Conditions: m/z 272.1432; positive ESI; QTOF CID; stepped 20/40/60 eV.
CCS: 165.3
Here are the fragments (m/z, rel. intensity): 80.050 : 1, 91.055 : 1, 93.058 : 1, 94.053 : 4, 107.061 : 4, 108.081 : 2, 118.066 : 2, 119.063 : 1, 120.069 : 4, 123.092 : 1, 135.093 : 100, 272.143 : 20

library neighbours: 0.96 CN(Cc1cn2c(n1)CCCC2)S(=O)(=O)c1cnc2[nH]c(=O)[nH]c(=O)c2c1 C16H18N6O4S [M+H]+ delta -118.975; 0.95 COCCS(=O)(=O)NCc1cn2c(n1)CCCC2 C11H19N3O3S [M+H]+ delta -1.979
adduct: [M+H]+
candidate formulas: C12H18F5N (-0.1 ppm), C10H15F2N7 (+0.8 ppm), C12H21N3O2S (+1.8 ppm), C9H19F2N3O4 (+5.8 ppm), C13H22NO3P (+8.1 ppm); 17 CHNOPSFCl formulas within 10 ppm
formula: C12H21N3O2S
fragments: 135.093 C8H11N2+; 120.069 C7H8N2+; 107.061 C6H7N2+; 94.053 C5H6N2+
groups: sulfonamide, imidazole
smiles: N(Cc1cn2c(n1)CCCC2)S(=O)(=O)CCCC
